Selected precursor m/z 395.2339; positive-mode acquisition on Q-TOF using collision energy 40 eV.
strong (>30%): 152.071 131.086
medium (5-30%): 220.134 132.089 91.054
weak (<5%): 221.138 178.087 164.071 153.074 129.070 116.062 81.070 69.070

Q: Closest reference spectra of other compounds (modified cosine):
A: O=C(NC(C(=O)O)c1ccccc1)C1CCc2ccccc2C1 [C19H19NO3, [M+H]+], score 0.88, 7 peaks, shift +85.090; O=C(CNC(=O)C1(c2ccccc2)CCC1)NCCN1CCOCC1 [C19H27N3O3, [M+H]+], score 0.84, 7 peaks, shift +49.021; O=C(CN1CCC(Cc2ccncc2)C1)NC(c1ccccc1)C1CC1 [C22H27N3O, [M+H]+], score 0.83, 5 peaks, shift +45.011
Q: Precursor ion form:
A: [M+H]+
Q: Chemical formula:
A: C24H30N2O3
Q: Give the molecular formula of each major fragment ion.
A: 220.134 C13H18NO2+, 152.071 C8H10NO2+, 131.086 C10H11+
Q: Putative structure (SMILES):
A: CC(C)CC(C(=O)NC1CCCc2ccccc21)N1C(=O)C2CC=CCC2C1=O
